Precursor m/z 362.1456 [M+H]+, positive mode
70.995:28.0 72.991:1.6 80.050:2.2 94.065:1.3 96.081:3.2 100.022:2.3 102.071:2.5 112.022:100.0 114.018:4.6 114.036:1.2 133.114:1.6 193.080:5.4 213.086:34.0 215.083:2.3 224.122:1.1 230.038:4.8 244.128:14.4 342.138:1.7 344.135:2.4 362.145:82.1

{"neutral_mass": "361.1373", "candidate_formulas": "C15H27Cl2F2NO2 (-1.0 ppm), C17H20FN5OS (+2.9 ppm), C16H22ClF2N3O2 (+4.0 ppm); 76 CHNOPSFCl formulas within 10 ppm", "formula": "C17H20FN5OS", "smiles": "[nH]1cc(C#N)cc1C(=O)N(C)CC1CC(F)CN1Cc1csc(C)n1", "instrument": "Bruker timsTOF Pro 2", "collision_energy": "20/40/60 eV combined", "ccs": "185.8"}
